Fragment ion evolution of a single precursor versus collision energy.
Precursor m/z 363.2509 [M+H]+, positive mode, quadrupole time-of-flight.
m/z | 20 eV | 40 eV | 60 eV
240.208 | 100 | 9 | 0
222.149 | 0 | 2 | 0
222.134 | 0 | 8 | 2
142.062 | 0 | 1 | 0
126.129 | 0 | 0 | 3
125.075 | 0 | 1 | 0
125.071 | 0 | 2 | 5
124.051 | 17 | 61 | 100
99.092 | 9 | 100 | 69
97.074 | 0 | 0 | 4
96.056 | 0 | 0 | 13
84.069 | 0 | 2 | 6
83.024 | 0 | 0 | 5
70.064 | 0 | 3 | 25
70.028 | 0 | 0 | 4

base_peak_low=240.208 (C13H26N3O+); base_peak_high=124.051 (C5H6N3O+)
What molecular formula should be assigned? C18H30N6O2. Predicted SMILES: CC1CC(C)CN(C(=O)CN2CCN(C(=O)Nc3ccnn3C)CC2)C1.
